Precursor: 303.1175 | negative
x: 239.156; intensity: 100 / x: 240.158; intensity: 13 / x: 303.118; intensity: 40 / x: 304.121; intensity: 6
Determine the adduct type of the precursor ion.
[M-H]-
Deduce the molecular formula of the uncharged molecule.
C16H20N2O2S
Q: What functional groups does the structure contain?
sulfonamide; benzene ring; pyridine
Structure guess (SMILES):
c1(C)cc(C)c(C)c(S(=O)(=O)Nc2ncccc2C)c1C
Can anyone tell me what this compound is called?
2,3,5,6-tetramethyl-N-(3-methylpyridin-2-yl)benzene-1-sulfonamide
Instrument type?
Bruker timsTOF Pro 2
Collision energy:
20 eV
Collision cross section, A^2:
169.4
